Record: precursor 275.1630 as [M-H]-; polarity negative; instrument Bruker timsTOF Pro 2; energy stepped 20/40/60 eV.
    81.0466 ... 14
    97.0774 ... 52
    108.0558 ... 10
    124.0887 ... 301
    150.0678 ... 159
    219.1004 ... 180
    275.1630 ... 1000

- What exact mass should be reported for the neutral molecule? 276.1699
- Candidate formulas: C13H20N6O (+1.5 ppm), C18H22F2 (+4.8 ppm), C8H20F4N6 (+6.2 ppm); 12 CHNOPSFCl formulas within 10 ppm
- Provide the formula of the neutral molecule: C13H20N6O
- Formula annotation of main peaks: 219.1004 C9H11N6O-; 150.0678 C7H8N3O-; 124.0887 C6H10N3-; 97.0774 C5H9N2-
- Neutral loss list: C4H8 (butene) to 219.1004
- Functional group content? amide; imidazole
- Suggested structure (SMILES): CC(C)(C)n1cnc(C(=O)NCCCc2ncc[nH]2)n1
